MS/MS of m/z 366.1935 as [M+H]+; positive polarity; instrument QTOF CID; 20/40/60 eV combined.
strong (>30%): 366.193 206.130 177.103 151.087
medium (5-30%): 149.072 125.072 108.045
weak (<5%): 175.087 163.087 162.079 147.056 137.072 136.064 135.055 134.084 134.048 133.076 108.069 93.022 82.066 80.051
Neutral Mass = 365.1852
Precursor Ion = C20H24N5O2+
Fragments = 206.130 C11H16N3O+, 177.103 C10H13N2O+, 175.087 C10H11N2O+, 151.087 C8H11N2O+, 149.072 C8H9N2O+, 125.072 C6H9N2O+, 108.045 C6H6NO+, 82.066 C5H8N+
Formula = C20H23N5O2
Rdbe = 12
Groups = methoxy, tertiary amine, aniline nitrogen, benzene ring, pyridine, piperazine
Smiles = COc1ccnc(N2CCN(CCc3nc(-c4ccccc4)no3)CC2)c1
Name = 1-(4-methoxypyridin-2-yl)-4-[2-(3-phenyl-1,2,4-oxadiazol-5-yl)ethyl]piperazine
